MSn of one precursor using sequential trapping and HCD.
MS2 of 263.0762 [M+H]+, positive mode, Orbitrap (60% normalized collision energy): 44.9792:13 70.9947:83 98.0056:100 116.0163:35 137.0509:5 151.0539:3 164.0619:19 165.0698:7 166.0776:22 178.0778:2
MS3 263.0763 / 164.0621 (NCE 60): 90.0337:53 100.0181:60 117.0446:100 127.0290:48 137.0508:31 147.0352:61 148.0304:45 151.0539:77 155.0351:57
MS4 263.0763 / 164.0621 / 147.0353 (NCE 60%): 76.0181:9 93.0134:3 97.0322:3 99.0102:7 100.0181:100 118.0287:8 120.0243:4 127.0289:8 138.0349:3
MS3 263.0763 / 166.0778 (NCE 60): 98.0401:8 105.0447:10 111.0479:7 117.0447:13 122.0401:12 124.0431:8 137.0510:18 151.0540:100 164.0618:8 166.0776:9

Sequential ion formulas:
C12H12FN4S+, minus C4H5NS gives C8H7FN3+, minus H3N gives C8H4FN2+
C12H12FN4S+, minus C4H3NS gives C8H9FN3+
Identify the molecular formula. C12H11FN4S
Any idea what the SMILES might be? Cn1c(NCc2cscn2)nc2c(F)cccc21
